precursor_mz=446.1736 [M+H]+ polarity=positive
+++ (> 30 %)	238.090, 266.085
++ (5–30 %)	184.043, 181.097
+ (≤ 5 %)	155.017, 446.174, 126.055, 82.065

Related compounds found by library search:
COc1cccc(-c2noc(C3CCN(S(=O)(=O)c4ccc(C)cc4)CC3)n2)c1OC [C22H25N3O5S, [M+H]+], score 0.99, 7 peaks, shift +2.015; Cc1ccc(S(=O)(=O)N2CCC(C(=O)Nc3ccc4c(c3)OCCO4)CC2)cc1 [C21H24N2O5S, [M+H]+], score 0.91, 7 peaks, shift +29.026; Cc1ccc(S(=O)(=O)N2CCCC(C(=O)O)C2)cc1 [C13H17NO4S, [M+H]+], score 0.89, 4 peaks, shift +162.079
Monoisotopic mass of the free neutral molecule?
445.1671
Possible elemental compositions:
C19H25F2N3O7 (+0.6 ppm), C22H27N3O5S (-1.8 ppm), C14H26ClF2N7O5 (+2.5 ppm); 98 CHNOPSFCl formulas within 5 ppm
Which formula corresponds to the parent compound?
C22H27N3O5S
Annotated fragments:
266.085 C13H16NO3S+; 238.090 C12H16NO2S+; 184.043 C8H10NO2S+; 181.097 C9H13N2O2+; 155.017 C7H7O2S+
Which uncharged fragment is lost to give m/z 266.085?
C9H12N2O2
Suggested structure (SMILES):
CCOC(=O)Nc1ccc(NC(=O)C2CCN(S(=O)(=O)c3ccc(C)cc3)CC2)cc1
Instrument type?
Orbitrap ID-X
Collision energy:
20% (normalized)
